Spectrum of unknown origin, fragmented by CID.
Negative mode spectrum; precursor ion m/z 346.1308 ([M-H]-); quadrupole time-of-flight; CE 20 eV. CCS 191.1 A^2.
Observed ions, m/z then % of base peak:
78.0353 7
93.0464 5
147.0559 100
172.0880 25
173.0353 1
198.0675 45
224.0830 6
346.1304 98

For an [M-H]- ion, the uncharged species has mass 346.1308 + 1.0073 = 347.1381 Da.
The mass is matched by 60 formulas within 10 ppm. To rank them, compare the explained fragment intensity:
C19H17N5O2 -0.4 ppm, 100%
C16H21ClF3N3 +1.3 ppm, 100%
C14H18ClN9 +2.0 ppm, 100%
C14H20F3N5S -3.1 ppm, 100%
Explained-intensity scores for C19H17N5O2 and C14H18ClN9 are indistinguishable; the molecular formula is C19H17N5O2 (-0.4 ppm, RDBE 14).
Annotated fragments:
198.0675 C11H8N3O-, loss of C8H8N2O
172.0880 C10H10N3-, loss of C9H6N2O2
147.0559 C8H7N2O-, loss of C11H9N3O
93.0464 C5H5N2-, loss of C14H11N3O2
78.0353 C5H4N-, loss of C14H12N4O2
Cleavage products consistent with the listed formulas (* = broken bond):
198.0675 *C(=O)c1cnn(-c2ccccn2)c1CC
172.0880 *c1cnn(-c2ccccn2)c1CC
147.0559 *Nc1ccc2nc(C)oc2c1
93.0464 *c1cnn(*)c1CC
Compound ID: 5-ethyl-N-(2-methyl-1,3-benzoxazol-6-yl)-1-(pyridin-2-yl)-1H-pyrazole-4-carboxamide; molecular formula C19H17N5O2; SMILES c1nn(-c2ccccn2)c(CC)c1C(=O)Nc1ccc2nc(C)oc2c1
